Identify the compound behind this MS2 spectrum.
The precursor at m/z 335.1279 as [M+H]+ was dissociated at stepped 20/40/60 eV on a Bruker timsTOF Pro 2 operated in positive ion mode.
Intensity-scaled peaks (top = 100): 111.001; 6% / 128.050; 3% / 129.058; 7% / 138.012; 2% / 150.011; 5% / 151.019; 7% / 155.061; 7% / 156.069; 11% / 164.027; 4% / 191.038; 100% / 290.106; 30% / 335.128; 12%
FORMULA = C16H19ClN4O2
SMILES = CC1OCCN(Cc2ccn(-c3ccc(Cl)cc3)n2)C1C(N)=O
